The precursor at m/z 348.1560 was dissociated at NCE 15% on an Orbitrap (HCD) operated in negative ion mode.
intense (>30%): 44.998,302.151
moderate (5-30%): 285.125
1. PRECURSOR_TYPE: [M+HCOO]-
2. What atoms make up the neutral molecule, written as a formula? C16H21N3O3
3. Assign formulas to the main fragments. 302.151 C16H20N3O3-, 285.125 C16H17N2O3-
4. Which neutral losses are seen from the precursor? CH2O2 (formic acid from the adduct) to 302.151
5. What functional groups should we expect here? amide; phenol; urea; benzene ring; piperidine
6. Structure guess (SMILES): NC(=O)NC1(C(=O)N2CCC(c3ccc(O)cc3)CC2)CC1
